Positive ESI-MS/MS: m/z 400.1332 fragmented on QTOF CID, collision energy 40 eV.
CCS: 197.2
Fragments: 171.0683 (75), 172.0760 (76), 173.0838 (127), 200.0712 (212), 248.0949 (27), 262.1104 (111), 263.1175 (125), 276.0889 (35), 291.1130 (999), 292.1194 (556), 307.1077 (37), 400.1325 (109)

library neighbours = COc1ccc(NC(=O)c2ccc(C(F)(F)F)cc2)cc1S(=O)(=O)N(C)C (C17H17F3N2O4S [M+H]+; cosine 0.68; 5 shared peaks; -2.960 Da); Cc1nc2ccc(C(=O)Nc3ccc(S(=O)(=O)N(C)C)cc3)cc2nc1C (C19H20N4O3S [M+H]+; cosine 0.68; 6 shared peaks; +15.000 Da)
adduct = [M+H]+
formula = C20H21N3O4S
fragments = 291.1130 C18H15N2O2+, 200.0712 C12H10NO2+, 173.0838 C11H11NO+
smiles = COc1ccc2nc(C)cc(C(=O)Nc3ccc(S(=O)(=O)N(C)C)cc3)c2c1
